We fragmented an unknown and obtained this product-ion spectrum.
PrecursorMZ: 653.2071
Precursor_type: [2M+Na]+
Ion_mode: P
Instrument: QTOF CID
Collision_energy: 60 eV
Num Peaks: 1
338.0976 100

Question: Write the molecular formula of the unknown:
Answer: C15H16F3NO3
Question: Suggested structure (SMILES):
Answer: C1(C(=O)NCCCC(=O)O)CC1c1ccccc1C(F)(F)F
